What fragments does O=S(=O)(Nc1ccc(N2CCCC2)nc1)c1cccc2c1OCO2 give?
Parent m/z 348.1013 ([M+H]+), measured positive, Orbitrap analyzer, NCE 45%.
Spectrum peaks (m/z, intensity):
mz,intensity
135.0916,4
136.0994,37
162.1027,10
163.1104,100
